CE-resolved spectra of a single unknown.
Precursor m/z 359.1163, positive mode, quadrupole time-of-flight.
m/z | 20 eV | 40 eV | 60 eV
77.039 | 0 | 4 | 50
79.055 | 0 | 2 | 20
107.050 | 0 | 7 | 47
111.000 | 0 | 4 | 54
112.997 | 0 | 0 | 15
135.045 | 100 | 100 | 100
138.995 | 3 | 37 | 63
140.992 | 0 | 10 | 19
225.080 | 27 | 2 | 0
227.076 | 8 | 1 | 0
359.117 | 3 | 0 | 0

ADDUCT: [M+H]+
FORMULA: C19H19ClN2O3
SMILES: Cc1ccc(C(=O)N2CCN(C(=O)c3ccc(Cl)cc3)CC2)c(O)c1
